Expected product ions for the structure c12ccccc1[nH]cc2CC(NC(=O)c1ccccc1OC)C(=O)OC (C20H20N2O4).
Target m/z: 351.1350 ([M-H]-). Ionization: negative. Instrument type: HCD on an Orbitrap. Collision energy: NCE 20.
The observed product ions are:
**HIGH** 190.0494 [C10H8NO3-] / 222.0754 [C11H12NO4-]
**MID** 158.0234 [C9H4NO2-]
**LOW** 114.0186 [C4H4NO3-] / 175.0262 / 351.1329 [C20H19N2O4-]
